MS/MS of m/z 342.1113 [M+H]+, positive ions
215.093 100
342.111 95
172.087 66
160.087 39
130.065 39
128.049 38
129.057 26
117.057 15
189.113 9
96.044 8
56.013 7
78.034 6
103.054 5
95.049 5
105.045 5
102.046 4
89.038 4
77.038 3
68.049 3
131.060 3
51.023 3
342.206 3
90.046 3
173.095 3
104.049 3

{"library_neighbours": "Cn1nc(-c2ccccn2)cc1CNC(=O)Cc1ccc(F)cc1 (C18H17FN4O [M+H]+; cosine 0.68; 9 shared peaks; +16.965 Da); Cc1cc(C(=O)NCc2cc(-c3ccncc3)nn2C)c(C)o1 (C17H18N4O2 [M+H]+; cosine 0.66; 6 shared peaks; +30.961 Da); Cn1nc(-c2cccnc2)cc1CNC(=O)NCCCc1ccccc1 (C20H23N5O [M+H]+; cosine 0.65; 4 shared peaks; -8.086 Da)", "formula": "C17H16ClN5O", "fragments": "215.093 C11H11N4O+, 172.087 C10H10N3+, 160.087 C9H10N3+", "smiles": "Cn1nc(-c2ccccn2)cc1CNC(=O)Nc1ccccc1Cl", "instrument": "Orbitrap ID-X, MSn scans merged into one pseudo-MS2", "collision_energy": "merged NCE 20/40/45/60"}
